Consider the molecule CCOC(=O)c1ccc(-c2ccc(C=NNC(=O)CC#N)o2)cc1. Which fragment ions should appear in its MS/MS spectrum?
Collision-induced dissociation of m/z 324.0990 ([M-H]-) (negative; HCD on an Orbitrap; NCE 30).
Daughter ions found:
41.9983 3 CNO-
65.9983 100 C3NO-
92.0505 5
156.0581 2 C11H8O-
200.0482 6 C12H8O3-
229.0875 10
257.0935 4 C14H13N2O3-
